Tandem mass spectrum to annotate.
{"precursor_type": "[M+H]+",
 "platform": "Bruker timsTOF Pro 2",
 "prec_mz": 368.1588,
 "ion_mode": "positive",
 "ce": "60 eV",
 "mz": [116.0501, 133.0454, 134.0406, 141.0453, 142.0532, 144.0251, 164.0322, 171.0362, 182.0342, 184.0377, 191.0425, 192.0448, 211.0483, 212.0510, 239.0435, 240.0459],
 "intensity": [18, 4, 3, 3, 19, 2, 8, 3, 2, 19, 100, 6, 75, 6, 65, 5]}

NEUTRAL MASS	367.1508
PRECURSOR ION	C18H21F3N3O2+
FRAGMENTS	239.0435 C11H6F3N2O+, 211.0483 C10H6F3N2+
FORMULA	C18H20F3N3O2
RDBE	9
GROUPS	amide, alcohol, benzene ring, pyrazole, trifluoromethyl
SMILES	CC1(O)CCCN(C(=O)c2ccc(-n3ccc(C(F)(F)F)n3)cc2)CC1
